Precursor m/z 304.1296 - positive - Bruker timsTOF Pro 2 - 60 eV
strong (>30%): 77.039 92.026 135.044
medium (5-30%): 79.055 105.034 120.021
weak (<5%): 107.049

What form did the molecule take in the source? [M+H]+
Formula: C15H17N3O4
Give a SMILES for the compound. COc1ccccc1C(=O)NC1COCC1Oc1cn[nH]c1
